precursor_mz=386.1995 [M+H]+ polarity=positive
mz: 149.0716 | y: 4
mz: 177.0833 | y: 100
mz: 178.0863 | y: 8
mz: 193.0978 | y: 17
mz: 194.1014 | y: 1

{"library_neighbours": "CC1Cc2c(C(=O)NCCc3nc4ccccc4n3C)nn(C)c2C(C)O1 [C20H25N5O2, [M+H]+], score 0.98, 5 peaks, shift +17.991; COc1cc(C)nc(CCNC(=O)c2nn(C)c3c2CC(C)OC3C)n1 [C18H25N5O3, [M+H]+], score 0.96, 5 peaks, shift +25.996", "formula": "C20H24FN5O2", "precursor_ion": "C20H25FN5O2+", "fragments": "193.0978 C10H13N2O2+; 177.0833 C10H10FN2+", "groups": "amide; benzene ring; imidazole; pyrazole; aryl fluoride", "smiles": "O1C(C)Cc2c(C(=O)NCCc3nc4c(F)cccc4n3C)nn(C)c2C1C", "instrument": "Bruker timsTOF Pro 2", "collision_energy": "40 eV", "ccs": "196.1"}
